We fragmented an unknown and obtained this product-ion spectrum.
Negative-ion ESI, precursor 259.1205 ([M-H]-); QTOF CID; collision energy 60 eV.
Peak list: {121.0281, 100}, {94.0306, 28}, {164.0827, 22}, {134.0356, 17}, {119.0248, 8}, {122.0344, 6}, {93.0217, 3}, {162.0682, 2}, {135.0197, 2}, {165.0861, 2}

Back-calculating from [M-H]-, 259.1205 + 1.0073 yields a neutral mass of 260.1278 Da.
formula_candidates=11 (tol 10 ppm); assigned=C13H16N4O2; error=+1.7 ppm; rdbe=8
Here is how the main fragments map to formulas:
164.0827 C8H10N3O-, loss of C5H5NO
134.0356 C6H4N3O-, loss of C7H11NO
119.0248 C6H3N2O-, loss of C7H12N2O
94.0306 C5H4NO-, loss of C8H11N3O
Substructure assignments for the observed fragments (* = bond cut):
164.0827 *C(=O)Nc1cc(CCCC)n[nH]1
134.0356 *CCc1cc(NC(*)=O)[nH]n1
119.0248 *NC(=O)c1ccc(*)nc1
94.0306 *c1ccc(O)nc1
Best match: CCCCc1cc(NC(=O)c2ccc(O)nc2)[nH]n1 [C13H16N4O2]
